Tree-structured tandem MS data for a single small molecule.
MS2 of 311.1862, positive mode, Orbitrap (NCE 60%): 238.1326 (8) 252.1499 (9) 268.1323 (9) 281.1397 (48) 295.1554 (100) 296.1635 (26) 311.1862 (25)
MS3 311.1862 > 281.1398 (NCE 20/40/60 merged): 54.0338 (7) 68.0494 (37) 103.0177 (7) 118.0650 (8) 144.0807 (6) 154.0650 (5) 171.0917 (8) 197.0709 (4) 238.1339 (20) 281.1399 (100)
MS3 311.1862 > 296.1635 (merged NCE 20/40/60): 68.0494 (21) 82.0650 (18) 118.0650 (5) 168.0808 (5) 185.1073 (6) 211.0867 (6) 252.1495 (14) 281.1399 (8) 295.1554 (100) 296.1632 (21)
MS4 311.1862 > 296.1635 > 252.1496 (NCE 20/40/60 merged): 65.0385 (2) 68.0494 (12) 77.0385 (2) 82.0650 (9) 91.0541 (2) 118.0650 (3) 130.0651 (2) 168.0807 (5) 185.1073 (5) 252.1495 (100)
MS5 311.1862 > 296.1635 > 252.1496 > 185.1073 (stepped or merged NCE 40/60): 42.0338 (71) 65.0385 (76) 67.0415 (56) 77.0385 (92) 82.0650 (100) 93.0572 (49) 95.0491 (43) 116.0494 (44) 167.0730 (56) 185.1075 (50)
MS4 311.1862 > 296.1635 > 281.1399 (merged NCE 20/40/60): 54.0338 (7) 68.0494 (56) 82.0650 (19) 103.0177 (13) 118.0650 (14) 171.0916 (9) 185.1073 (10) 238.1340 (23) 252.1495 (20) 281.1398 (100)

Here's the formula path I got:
C18H23N4O+ -(C2H6)-> C16H17N4O+
C18H23N4O+ -(CH3)-> C17H20N4O+ -(CH2NO)-> C16H18N3+
C18H23N4O+ -(CH3)-> C17H20N4O+ -(CH3)-> C16H17N4O+
- Which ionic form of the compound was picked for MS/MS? [M+H]+
- Formula: C18H22N4O
- Write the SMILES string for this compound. CC(C)(C)c1cc(Nc2ccc(C(N)=O)cc2)nc(C2CC2)n1
